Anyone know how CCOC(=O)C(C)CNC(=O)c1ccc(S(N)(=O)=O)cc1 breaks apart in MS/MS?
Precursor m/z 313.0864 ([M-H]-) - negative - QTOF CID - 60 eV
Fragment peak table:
    155.005  19%
    135.057  11%
    117.046  36%
    93.035  3%
    92.051  100%
    90.034  2%
    79.981  2%
CCS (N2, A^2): 180.6
